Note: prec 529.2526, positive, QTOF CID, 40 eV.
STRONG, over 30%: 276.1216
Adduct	[2M+Na]+
Neutral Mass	253.1314
Formula	C13H19NO4
Precursor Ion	C26H38N2NaO8+
Fragments	276.1216 C13H19NNaO4+
